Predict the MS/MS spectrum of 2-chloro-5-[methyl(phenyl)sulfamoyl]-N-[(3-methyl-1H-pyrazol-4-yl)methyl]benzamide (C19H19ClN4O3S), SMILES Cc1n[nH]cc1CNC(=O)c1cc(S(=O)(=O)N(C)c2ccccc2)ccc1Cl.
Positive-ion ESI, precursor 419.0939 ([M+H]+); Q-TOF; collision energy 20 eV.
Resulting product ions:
83.062 8 (C4H7N2+), 95.061 33 (C5H7N2+),
106.066 9 (C7H8N+), 107.074 100 (C7H9N+),
308.014 2 (C14H11ClNO3S+), 355.132 5,
419.095 60 (C19H20ClN4O3S+)
Collision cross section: 187.1
